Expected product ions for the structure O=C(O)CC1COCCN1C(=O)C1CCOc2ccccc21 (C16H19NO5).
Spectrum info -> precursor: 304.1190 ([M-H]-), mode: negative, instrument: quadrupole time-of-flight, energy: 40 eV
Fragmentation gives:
	83.0125|9 C4H3O2-
	115.0551|3 C9H7-
	133.0655|49 C9H9O-
	144.0669|100 C6H10NO3-
	159.0463|8 C10H7O2-
CCS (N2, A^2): 178.3
